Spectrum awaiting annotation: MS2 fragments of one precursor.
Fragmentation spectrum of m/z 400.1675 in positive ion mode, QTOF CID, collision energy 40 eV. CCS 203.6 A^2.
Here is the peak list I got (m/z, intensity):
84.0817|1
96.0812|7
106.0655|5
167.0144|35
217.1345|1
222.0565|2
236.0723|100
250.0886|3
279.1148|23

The [M+H]+ assignment implies a neutral mass of 400.1675 - 1.0073 = 399.1602 Da.
formula_candidates=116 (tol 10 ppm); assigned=C21H22FN3O4; error=+2.0 ppm; rdbe=12
Going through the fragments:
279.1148 C14H16FN2O3+, loss of C7H7NO
250.0886 C13H13FNO3+, loss of C8H10N2O
236.0723 C12H11FNO3+, loss of C9H12N2O
167.0144 C8H4FO3+, loss of C13H19N3O
106.0655 C7H8N+, loss of C14H15FN2O4
96.0812 C6H10N+, loss of C15H13FN2O4
Fragment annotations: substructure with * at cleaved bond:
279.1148 *CN1CCC(NC(=O)c2ccc(C(=O)O)cc2F)CC1
250.0886 *CCC(CC*)NC(=O)c1ccc(C(=O)O)cc1F
167.0144 *C(=O)c1ccc(C(=O)O)cc1F
96.0812 *CN1CCC(*)CC1
Pretty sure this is 3-fluoro-4-({1-[(phenylcarbamoyl)methyl]piperidin-4-yl}carbamoyl)benzoic acid, C21H22FN3O4, SMILES O=C(CN1CCC(NC(=O)c2ccc(C(=O)O)cc2F)CC1)Nc1ccccc1.
